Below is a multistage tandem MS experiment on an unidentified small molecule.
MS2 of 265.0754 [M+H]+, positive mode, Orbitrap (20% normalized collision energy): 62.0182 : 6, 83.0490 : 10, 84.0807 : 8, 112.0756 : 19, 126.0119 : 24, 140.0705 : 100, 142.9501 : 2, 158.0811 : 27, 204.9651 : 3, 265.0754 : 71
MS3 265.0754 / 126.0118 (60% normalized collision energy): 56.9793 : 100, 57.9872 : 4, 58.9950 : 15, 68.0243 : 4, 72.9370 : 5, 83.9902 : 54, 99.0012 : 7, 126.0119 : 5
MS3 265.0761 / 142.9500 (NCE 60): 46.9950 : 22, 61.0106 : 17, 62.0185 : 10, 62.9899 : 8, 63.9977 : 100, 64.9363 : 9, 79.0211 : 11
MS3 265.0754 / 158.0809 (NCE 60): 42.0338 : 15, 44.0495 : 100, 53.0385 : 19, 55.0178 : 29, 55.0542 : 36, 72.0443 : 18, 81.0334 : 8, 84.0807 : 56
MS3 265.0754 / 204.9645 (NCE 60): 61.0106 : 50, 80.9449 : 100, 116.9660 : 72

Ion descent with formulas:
C11H13N4O2S+, minus C7H9NO2 gives C4H4N3S+
formula: C11H12N4O2S
smiles: CN1CCCC(c2nc(-c3ccsn3)no2)C1=O
